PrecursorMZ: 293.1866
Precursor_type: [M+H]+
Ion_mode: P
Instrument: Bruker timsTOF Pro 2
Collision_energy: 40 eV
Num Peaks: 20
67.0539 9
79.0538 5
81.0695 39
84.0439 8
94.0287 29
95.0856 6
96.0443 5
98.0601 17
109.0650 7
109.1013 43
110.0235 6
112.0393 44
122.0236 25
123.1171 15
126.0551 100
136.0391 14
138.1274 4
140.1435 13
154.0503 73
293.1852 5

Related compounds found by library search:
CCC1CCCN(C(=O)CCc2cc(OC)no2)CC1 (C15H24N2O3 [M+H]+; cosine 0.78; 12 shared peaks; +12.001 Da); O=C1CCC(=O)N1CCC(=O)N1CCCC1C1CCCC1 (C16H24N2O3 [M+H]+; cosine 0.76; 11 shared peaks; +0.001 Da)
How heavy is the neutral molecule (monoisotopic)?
292.1787
MolecularFormula:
C16H24N2O3
For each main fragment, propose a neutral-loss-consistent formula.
154.0503 C7H8NO3+; 126.0551 C6H8NO2+; 122.0236 C6H4NO2+; 112.0393 C5H6NO2+; 109.1013 C8H13+; 98.0601 C5H8NO+; 94.0287 C5H4NO+; 81.0695 C6H9+
Compound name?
rac-1-[(3aR,6aR)-3,3-dimethyl-octahydrocyclopenta[b]pyrrol-1-yl]-3-(3-methoxy-1,2-oxazol-5-yl)propan-1-one
Identify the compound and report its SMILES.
COc1cc(CCC(=O)N2CC(C)(C)C3CCCC32)on1
